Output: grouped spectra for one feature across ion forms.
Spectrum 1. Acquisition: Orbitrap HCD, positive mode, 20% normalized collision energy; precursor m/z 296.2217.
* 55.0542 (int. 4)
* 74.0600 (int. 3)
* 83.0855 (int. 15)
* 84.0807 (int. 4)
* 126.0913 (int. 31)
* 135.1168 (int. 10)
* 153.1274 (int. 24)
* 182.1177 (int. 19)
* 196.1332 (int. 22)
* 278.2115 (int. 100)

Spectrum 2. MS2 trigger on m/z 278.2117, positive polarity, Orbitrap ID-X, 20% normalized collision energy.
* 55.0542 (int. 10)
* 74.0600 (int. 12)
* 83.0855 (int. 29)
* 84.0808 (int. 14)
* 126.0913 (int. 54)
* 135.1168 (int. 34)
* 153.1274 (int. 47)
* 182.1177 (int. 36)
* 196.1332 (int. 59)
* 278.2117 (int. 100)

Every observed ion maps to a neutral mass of 295.2144 from 296.2217 as [M+H]+, 295.2150 from 278.2117 as [M+H-H2O]+.
1. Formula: C17H29NO3
2. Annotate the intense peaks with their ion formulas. from the [M+H-H2O]+ precursor, 196.1332 C11H18NO2+; 182.1177 C10H16NO2+; 153.1274 C10H17O+; 135.1168 C10H15+; 126.0913 C7H12NO+
3. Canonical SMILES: CC(O)(CC(=O)NC1CCOC2(CCCCC2)C1)C1CC1
